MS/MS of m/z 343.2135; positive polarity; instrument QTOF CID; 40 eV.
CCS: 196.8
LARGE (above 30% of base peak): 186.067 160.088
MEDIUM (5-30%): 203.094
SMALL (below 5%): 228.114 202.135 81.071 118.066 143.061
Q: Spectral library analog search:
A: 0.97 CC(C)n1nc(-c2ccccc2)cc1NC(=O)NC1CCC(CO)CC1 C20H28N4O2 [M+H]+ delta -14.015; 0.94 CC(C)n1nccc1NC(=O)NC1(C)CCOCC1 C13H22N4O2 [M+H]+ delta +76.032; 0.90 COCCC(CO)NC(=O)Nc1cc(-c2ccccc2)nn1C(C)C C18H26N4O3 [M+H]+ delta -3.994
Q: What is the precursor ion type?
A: [M+H]+
Q: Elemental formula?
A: C19H26N4O2
Q: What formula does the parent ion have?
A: C19H27N4O2+
Q: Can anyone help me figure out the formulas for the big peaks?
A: 228.114 C13H14N3O+, 203.094 C10H11N4O+, 202.135 C12H16N3+, 186.067 C10H8N3O+, 160.088 C9H10N3+
Q: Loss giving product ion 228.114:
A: C6H13NO
Q: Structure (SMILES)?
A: CC(C)n1nc(-c2ccccc2)cc1NC(=O)NC1CCC(O)CC1
